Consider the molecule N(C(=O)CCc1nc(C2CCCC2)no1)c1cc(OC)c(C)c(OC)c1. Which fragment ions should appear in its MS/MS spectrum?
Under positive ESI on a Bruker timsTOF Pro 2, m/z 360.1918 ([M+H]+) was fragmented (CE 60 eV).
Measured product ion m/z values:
168.103 (26, C9H14NO2+), 153.079 (41, C8H11NO2+), 137.073 (55, C7H9N2O+), 136.053 (31, C6H6N3O+), 94.065 (27), 91.054 (68, C7H7+), 83.060 (100, C4H7N2+), 77.039 (28, C6H5+)
CCS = 196.3
